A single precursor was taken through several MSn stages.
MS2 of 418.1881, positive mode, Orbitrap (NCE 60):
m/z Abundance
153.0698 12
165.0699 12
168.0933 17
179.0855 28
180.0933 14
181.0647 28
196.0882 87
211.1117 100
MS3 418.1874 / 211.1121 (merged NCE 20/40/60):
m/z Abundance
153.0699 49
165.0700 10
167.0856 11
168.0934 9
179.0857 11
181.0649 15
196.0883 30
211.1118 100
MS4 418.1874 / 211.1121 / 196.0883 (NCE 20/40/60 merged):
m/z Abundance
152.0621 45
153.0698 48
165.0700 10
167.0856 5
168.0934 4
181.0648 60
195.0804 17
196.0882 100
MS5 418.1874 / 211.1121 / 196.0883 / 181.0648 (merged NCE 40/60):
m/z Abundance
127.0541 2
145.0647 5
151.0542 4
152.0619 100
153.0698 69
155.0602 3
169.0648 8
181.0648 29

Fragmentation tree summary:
C23H24N5O3+, minus C8H9N5O2 gives C15H15O+, minus CH3 gives C14H12O+, minus CH3 gives C13H9O+
{"adduct": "[M+H]+", "formula": "C23H23N5O3", "smiles": "COc1ccc(C(NC(=O)NCc2nc(-c3ccco3)n[nH]2)c2ccc(C)cc2)cc1"}
